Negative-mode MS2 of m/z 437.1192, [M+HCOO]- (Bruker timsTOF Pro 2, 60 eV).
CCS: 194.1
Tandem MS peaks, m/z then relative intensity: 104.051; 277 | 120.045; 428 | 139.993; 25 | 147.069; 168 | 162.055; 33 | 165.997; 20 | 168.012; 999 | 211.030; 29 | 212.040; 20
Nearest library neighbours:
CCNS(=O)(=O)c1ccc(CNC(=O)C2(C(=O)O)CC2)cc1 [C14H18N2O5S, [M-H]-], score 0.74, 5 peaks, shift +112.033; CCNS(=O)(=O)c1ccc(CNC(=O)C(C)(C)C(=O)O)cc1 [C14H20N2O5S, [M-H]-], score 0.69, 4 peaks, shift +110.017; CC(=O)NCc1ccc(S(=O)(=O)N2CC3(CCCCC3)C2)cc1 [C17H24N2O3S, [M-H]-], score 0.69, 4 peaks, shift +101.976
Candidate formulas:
C19H21FN2O4S (+1.0 ppm), C14H22ClFN6O2S (+3.2 ppm), C16H20ClF3N4O2 (-4.3 ppm); 161 CHNOPSFCl formulas within 10 ppm
So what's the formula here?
C19H21FN2O4S
What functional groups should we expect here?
amide; sulfonamide; benzene ring; morpholine; aryl fluoride
In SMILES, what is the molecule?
CC(=O)NCc1ccc(S(=O)(=O)N2CCOCC2c2cccc(F)c2)cc1
Name:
N-[(4-{[3-(3-fluorophenyl)morpholin-4-yl]sulfonyl}phenyl)methyl]acetamide
